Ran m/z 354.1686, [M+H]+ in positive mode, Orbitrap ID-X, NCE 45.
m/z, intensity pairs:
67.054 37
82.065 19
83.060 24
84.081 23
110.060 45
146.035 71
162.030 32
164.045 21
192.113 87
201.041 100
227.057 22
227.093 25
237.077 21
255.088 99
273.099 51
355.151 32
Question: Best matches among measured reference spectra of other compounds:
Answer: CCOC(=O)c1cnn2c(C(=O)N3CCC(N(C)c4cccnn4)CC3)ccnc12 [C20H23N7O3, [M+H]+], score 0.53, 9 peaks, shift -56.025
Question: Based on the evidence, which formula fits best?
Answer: C17H19N7O2
Question: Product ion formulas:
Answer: 255.088 C13H11N4O2+; 201.041 C9H5N4O2+; 192.113 C10H14N3O+
Question: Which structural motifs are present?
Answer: amide, piperidine, pyrazole, pyrimidine
Question: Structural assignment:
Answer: Cc1cnn(C2CCCN(C(=O)c3ccnc4c(C(N)=O)cnn34)C2)c1
